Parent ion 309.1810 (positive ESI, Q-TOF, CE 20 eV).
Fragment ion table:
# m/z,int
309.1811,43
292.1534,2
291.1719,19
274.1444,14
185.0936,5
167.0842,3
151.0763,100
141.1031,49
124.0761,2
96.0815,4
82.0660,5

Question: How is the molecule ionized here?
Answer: [M+H]+
Question: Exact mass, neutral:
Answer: 308.1736
Question: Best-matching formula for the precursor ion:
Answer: C16H25N2O4+
Question: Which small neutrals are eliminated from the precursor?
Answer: H2O (water) to 291.1719
Question: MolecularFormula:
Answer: C16H24N2O4
Question: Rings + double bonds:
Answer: 6
Question: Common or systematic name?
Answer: 2-{3-hydroxy-1-[2-methyl-5-(propan-2-yl)furan-3-carbonyl]piperidin-3-yl}acetamide
Question: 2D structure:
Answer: Cc1oc(C(C)C)cc1C(=O)N1CCCC(O)(CC(N)=O)C1
